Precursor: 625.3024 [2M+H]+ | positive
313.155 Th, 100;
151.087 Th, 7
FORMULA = C18H20N2O3
SMILES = CNC(=O)c1cccc(NC(=O)CCc2ccccc2OC)c1
INSTRUMENT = Bruker timsTOF Pro 2
COLLISION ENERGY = 20 eV
CCS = 238.5
